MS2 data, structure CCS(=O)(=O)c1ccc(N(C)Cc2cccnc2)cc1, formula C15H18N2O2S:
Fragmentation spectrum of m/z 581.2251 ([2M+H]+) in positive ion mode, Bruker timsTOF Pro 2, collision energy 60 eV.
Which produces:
78.034: 5, 93.058: 51, 94.066: 100, 120.081: 12, 197.111: 13, 212.073: 6, 291.116: 27
Ion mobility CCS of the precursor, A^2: 223.0
